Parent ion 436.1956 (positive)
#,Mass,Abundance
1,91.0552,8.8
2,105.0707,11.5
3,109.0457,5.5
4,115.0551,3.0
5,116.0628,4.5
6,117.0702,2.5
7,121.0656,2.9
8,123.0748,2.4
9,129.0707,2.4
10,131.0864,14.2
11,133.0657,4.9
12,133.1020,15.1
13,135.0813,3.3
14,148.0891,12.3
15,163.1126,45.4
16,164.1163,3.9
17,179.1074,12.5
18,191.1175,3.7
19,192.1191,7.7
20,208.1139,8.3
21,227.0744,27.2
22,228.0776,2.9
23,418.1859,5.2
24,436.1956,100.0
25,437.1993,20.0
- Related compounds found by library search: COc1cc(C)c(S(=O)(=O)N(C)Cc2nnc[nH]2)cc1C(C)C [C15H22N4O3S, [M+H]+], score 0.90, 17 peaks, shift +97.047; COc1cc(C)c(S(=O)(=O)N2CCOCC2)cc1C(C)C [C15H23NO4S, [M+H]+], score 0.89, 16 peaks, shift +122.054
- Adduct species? [M+H]+
- Proposed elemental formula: C23H30FNO4S
- Which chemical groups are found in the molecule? alcohol, methoxy, sulfonamide, benzene ring, pyrrolidine, aryl fluoride
- Compound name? {3-[(4-fluorophenyl)methyl]-1-[4-methoxy-2-methyl-5-(propan-2-yl)benzenesulfonyl]pyrrolidin-3-yl}methanol
- Compound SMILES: c1cc(CC2(CO)CCN(S(=O)(=O)c3cc(C(C)C)c(OC)cc3C)C2)ccc1F
- Which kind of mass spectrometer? Bruker timsTOF Pro 2
- Collision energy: stepped 20/40/60 eV
- CCS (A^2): 201.6
